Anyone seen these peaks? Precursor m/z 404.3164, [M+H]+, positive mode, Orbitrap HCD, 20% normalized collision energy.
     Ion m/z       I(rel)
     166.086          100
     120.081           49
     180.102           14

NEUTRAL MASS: 403.3086
CANDIDATE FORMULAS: C25H41NO3 (+1.2 ppm), C19H42N5O2P (+3.7 ppm), C23H38FN5 (-5.0 ppm); 7 CHNOPSFCl formulas within 5 ppm
FORMULA: C25H41NO3
DIAGNOSTIC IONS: 120.081 = phenylalanine immonium
CLASS: Amino acids, peptides, and analogues
SMILES: C(CCCCCCCCCCCC(=O)NC(Cc1ccccc1)C(=O)O)C(C)C
